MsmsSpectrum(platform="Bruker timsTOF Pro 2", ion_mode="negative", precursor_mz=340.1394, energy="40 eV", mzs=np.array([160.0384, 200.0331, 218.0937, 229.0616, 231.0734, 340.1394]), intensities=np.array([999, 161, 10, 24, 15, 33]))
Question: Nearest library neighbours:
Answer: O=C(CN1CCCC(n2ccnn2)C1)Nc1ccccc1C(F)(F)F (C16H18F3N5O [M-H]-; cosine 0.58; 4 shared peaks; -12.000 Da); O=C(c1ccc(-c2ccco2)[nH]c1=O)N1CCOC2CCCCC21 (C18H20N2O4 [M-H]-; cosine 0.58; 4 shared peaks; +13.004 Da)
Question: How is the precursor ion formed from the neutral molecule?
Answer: [M-H]-
Question: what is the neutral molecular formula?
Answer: C15H18F3N5O
Question: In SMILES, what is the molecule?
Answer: Cc1nnc(CN(C)CC(=O)Nc2cccc(C(F)(F)F)c2)n1C
Question: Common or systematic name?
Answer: 2-{[(4,5-dimethyl-4H-1,2,4-triazol-3-yl)methyl](methyl)amino}-N-[3-(trifluoromethyl)phenyl]acetamide
